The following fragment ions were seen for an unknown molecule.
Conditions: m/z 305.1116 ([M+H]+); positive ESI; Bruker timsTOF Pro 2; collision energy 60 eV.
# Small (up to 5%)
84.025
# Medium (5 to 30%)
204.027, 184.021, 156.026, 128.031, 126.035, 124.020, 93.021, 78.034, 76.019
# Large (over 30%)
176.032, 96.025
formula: C13H15F3N2O3
smiles: O=C(NCC1CCOC1)c1cccnc1OCC(F)(F)F
name: N-[(oxolan-3-yl)methyl]-2-(2,2,2-trifluoroethoxy)pyridine-3-carboxamide
